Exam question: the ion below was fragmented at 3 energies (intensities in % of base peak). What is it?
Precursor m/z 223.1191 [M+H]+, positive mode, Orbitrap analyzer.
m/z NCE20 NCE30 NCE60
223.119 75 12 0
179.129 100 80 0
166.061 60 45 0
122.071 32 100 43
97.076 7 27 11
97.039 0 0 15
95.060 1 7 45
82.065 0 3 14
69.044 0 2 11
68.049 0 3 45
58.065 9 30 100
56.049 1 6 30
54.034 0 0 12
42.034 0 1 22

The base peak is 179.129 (C9H15N4+) when the collision energy is low and 58.065 (C3H8N+) when it is high.
1. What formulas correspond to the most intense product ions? 179.129 C9H15N4+; 166.061 C7H8N3O2+; 122.071 C6H8N3+; 97.076 C5H9N2+; 97.039 C4H5N2O+; 82.065 C5H8N+; 69.044 C3H5N2+; 68.049 C4H6N+
2. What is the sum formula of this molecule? C10H14N4O2
3. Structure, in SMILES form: CN1CCN(c2cnc(C(=O)O)cn2)CC1
